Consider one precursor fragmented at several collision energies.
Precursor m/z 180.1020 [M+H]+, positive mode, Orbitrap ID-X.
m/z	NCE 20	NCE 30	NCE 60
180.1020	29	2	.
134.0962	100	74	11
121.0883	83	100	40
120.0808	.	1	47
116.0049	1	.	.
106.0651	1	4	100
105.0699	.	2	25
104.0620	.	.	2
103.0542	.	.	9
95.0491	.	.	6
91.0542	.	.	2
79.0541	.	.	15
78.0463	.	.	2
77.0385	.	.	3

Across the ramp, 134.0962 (C9H12N+) is the base peak at the low end and 106.0651 (C7H8N+) at the high end.
1. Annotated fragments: 134.0962 C9H12N+; 121.0883 C8H11N+; 120.0808 C8H10N+; 106.0651 C7H8N+; 105.0699 C8H9+
2. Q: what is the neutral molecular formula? C10H13NO2
3. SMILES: Cc1cccc(C)c1NCC(=O)O
